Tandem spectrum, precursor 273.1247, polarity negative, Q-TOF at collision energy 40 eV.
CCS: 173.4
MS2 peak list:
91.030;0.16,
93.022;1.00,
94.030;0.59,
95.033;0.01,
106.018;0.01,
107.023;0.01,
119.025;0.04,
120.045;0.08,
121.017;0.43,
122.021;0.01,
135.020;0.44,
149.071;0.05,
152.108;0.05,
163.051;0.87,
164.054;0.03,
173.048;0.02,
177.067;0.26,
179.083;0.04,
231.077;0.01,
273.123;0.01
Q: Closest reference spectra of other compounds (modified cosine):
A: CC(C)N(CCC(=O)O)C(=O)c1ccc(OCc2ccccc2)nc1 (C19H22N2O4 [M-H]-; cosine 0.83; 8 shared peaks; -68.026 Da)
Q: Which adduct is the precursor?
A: [M-H]-
Q: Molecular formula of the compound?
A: C15H18N2O3
Q: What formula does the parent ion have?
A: C15H17N2O3-
Q: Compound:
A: 6-hydroxy-N-[(5-methylfuran-2-yl)methyl]-N-(propan-2-yl)pyridine-3-carboxamide
Q: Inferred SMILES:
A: Cc1ccc(CN(C(=O)c2ccc(O)nc2)C(C)C)o1
